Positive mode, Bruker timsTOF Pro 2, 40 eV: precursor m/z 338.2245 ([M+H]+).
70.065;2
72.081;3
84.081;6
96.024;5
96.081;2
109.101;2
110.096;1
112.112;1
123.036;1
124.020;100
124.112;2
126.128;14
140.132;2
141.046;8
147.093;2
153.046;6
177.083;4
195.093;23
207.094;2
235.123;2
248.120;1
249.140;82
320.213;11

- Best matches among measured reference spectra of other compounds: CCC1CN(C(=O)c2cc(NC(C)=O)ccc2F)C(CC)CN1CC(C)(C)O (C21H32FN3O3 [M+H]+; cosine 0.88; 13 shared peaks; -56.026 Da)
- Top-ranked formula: C18H28FN3O2
- Formula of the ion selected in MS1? C18H29FN3O2+
- Identify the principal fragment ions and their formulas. 320.213 C18H27FN3O+; 249.140 C14H18FN2O+; 195.093 C10H12FN2O+; 153.046 C7H6FN2O+; 141.046 C6H6FN2O+; 126.128 C8H16N+; 124.020 C6H3FNO+; 84.081 C5H10N+
- Propose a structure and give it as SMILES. CCC1CN(C(=O)c2ccncc2F)C(CC)CN1CC(C)(C)O
- Common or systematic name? 1-[2,5-diethyl-4-(3-fluoropyridine-4-carbonyl)piperazin-1-yl]-2-methylpropan-2-ol
